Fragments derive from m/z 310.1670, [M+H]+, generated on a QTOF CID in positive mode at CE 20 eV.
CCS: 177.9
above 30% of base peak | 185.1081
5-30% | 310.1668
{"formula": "C17H19N5O", "fragments": "185.1081 C12H13N2+", "smiles": "CNC(=O)c1ccn(C2CCCN(c3ccc(C#N)cc3)C2)n1"}
